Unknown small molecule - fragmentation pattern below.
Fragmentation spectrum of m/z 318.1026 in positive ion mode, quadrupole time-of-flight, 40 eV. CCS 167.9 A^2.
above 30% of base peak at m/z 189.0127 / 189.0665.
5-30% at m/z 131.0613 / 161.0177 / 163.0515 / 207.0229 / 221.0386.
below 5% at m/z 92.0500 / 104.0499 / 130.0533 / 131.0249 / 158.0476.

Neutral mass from [M+H]+: 318.1026 - 1.0073 = 317.0953 Da.
Entry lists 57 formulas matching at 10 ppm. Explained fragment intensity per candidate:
C11H16FN5O3S -1.5 ppm, 100%
C14H15N5O2S +2.1 ppm, 100%
C12H20N3O3PS -3.1 ppm, 100%
C9H16ClN9S +4.8 ppm, 100%
On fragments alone C14H15N5O2S and C9H16ClN9S are a draw. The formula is C14H15N5O2S (+2.1 ppm, RDBE 10).
Can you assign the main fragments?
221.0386 C10H9N2O2S+, loss of C4H7N3
207.0229 C9H7N2O2S+, loss of C5H9N3
189.0665 C10H9N2O2+, loss of C4H7N3S
189.0127 C9H5N2OS+, loss of C5H11N3O
163.0515 C8H7N2O2+, loss of C6H9N3S
161.0177 C8H5N2S+, loss of C6H11N3O2
131.0613 C8H7N2+, loss of C6H9N3O2S
131.0249 C7H3N2O+, loss of C7H13N3OS
The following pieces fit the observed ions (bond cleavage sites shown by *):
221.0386 *SCc1cn2cccc(C(=O)OC)c2n1
207.0229 *OC(=O)c1cccn2cc(CS*)nc12
189.0665 *Cc1cn2cccc(C(=O)OC)c2n1
189.0127 *SCc1cn2cccc(C(*)=O)c2n1
Identified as CCn1cnnc1SCc1cn2cccc(C(=O)OC)c2n1 (molecular formula C14H15N5O2S).
